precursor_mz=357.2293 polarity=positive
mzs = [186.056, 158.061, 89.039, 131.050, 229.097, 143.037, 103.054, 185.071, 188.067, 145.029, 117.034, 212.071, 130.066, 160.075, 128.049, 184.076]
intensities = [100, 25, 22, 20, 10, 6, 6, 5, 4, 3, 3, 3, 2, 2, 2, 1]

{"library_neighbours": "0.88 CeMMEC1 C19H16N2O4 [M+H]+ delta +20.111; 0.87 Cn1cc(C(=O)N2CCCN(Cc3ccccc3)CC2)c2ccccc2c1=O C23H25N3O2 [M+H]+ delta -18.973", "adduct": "[M+H]+", "formula": "C20H28N4O2", "precursor_ion": "C20H29N4O2+", "groups": "amide; tertiary amine; benzene ring; pyridine; piperazine", "name": "2-methyl-1-oxo-N-[2-(3,3,4-trimethylpiperazin-1-yl)ethyl]-1,2-dihydroisoquinoline-4-carboxamide", "smiles": "CN1CCN(CCNC(=O)c2cn(C)c(=O)c3ccccc23)CC1(C)C", "instrument": "Bruker timsTOF Pro 2", "collision_energy": "60 eV", "ccs": "191.6"}
